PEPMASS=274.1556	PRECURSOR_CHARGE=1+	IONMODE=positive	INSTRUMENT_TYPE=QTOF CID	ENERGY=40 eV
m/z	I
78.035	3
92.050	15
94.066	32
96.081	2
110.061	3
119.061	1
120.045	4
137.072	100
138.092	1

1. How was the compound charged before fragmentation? [M+H]+
2. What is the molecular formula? C15H19N3O2
3. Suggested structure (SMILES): CCC(NC(=O)c1cncc(C)c1)c1c(C)noc1C
